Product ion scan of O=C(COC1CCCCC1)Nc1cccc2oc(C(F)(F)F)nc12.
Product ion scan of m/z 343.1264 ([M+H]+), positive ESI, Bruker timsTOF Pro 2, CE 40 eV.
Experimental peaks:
	x=213.0277 y=999
	x=203.0435 y=458
	x=193.0215 y=112
	x=183.0376 y=25
	x=83.0865 y=20
